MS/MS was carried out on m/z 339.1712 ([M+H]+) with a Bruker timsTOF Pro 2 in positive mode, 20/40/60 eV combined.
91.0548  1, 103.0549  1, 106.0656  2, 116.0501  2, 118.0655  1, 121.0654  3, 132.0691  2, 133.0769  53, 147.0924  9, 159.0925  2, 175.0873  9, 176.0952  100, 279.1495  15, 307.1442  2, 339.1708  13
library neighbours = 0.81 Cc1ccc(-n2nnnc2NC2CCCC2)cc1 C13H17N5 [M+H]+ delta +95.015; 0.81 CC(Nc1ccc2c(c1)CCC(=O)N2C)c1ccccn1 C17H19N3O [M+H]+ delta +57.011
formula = C20H22N2O3
fragments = 279.1495 C18H19N2O+, 176.0952 C10H12N2O+, 175.0873 C10H11N2O+, 147.0924 C9H11N2+, 133.0769 C8H9N2+
smiles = COC(=O)C(Cc1ccccc1)Nc1ccc2c(c1)CCC(=O)N2C
